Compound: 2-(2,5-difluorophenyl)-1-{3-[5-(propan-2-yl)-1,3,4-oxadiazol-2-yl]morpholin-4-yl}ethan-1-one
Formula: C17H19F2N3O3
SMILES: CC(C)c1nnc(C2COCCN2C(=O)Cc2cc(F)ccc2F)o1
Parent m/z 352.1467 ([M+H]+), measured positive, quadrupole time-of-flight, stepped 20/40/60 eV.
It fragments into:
msms <- data.frame(mz = c(86.0602, 113.0714, 127.0360, 198.1246, 240.0839, 352.1473),
  intensity = c(100, 58, 35, 27, 8, 11),
  annotation = c("C4H8NO+", "C5H9N2O+", "C7H5F2+", NA, "C12H12F2NO2+", "C17H20F2N3O3+"))
CCS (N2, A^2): 177.6
